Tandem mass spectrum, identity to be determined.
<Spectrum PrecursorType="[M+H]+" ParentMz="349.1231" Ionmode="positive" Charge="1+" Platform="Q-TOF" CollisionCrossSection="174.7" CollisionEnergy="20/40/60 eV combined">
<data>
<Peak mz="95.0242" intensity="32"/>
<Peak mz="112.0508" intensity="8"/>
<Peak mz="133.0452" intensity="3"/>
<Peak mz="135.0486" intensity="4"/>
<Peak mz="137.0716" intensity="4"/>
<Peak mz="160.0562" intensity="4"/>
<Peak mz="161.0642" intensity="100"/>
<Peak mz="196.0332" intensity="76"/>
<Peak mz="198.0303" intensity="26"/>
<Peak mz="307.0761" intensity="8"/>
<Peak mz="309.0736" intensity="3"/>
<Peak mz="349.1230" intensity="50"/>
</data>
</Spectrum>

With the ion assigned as [M+H]+, the free molecule has mass 349.1231 - 1.0073 = 348.1158.
Accurate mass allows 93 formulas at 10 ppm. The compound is C17H18ClFN4O (+1.5 ppm, 10 rings plus double bonds).
Annotated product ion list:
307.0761 C14H13ClFN4O+, loss of propene (C3H6)
196.0332 C10H8ClFN+, loss of C7H11N3O
161.0642 C10H8FN+, loss of C7H11ClN3O
160.0562 C10H7FN+, loss of C7H12ClN3O
135.0486 C8H6FN+, loss of C9H13ClN3O
112.0508 C4H6N3O+, loss of C13H13ClFN
95.0242 C4H3N2O+, loss of C13H16ClFN2
Annotated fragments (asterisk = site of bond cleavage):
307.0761 *n1nccc1C(=O)NCCc1c[nH]c2cc(F)c(Cl)cc12
196.0332 *CCc1c[nH]c2cc(F)c(Cl)cc12
161.0642 *CCc1c[nH]c2cc(F)c(*)cc12
160.0562 *CCc1c[nH]c2cc(F)c(*)cc12
Structure: c1(C(=O)NCCc2c[nH]c3cc(F)c(Cl)cc23)ccnn1CCC (C17H18ClFN4O).
